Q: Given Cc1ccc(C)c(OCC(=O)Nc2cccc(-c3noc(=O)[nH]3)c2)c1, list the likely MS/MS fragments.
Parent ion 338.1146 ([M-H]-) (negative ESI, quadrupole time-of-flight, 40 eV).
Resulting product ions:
121.0662   100 | 131.0494   25 | 134.0254   16 | 145.0404   5
172.0531   37 | 173.0357   10 | 174.0423   8 | 175.0388   33
216.0422   30 | 236.1187   6 | 237.1036   46 | 295.1098   5
338.1151   2
